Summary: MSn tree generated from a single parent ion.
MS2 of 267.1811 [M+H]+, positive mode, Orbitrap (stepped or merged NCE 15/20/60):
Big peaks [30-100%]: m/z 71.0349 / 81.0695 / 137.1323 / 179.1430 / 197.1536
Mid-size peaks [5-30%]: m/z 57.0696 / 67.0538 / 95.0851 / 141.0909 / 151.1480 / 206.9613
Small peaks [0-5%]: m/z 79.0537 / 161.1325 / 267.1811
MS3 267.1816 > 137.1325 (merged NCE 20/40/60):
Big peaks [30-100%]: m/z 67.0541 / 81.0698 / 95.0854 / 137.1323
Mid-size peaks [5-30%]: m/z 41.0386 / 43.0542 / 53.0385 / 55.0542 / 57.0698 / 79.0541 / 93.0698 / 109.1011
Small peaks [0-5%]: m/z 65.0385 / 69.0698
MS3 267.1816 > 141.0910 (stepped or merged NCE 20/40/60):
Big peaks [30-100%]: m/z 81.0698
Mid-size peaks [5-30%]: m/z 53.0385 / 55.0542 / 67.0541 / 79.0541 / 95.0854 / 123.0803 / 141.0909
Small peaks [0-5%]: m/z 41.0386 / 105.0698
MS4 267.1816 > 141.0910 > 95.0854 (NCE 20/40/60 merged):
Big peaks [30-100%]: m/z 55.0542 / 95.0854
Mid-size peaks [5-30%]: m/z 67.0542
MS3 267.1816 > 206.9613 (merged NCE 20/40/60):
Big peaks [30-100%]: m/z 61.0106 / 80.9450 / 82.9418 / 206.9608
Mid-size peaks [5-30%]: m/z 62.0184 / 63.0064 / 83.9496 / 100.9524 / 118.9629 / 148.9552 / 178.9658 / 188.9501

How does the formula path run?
C13H23N4O2+ -(C3H6N4O2)-> C10H17+
C13H23N4O2+ -(C5H10N4)-> C8H13O2+ -(CH2O2)-> C7H11+
FORMULA	C13H22N4O2
SMILES	CC(C)(C)C1CCC(CC(=O)O)(n2cnnn2)CC1
